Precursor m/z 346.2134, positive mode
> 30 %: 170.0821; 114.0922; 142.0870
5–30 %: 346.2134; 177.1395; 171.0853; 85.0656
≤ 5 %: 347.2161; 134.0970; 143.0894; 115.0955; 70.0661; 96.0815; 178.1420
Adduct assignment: [M+H]+
From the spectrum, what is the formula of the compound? C19H27N3O3
Assigned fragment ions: 170.0821 C8H12NO3+, 142.0870 C7H12NO2+, 114.0922 C6H12NO+
Putative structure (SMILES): Cc1cccc(N2CCN(C(=O)CN3CCCCC(O)C3=O)CC2)c1
What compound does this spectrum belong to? 3-hydroxy-1-{2-[4-(3-methylphenyl)piperazin-1-yl]-2-oxoethyl}azepan-2-one
MS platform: Bruker timsTOF Pro 2
Which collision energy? stepped 20/40/60 eV
Collision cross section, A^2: 178.1
